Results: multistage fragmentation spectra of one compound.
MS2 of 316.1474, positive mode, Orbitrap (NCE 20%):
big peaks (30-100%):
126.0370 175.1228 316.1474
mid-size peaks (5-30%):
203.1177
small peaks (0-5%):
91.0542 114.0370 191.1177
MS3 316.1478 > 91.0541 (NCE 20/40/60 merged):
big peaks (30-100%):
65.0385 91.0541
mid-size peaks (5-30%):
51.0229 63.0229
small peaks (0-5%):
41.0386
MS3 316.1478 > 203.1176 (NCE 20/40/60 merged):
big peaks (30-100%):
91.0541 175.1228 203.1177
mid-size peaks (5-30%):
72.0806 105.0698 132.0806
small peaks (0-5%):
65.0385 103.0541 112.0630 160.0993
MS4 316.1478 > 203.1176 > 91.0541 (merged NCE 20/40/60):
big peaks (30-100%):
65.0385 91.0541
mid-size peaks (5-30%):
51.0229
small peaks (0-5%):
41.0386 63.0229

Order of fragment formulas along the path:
C17H22N3OS+ -(C10H15N3OS)-> C7H7+
C17H22N3OS+ -(C5H7NS)-> C12H15N2O+ -(C5H8N2O)-> C7H7+
Fragmented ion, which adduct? [M+H]+. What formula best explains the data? C17H21N3OS. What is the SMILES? Cc1nc(C)c(CN2CCN(Cc3ccccc3)C(=O)C2)s1.
